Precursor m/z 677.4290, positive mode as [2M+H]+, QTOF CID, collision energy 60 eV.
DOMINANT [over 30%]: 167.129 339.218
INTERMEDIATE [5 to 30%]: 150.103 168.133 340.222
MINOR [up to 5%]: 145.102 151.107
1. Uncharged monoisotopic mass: 338.2107
2. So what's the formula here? C20H26N4O
3. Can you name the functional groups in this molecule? amide; benzene ring
4. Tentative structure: O=C(Cc1ccc2c(c1)CCCC2)NCc1nnc2n1CCCCC2
5. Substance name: 2-(5,6,7,8-tetrahydronaphthalen-2-yl)-N-({5H,6H,7H,8H,9H-[1,2,4]triazolo[4,3-a]azepin-3-yl}methyl)acetamide
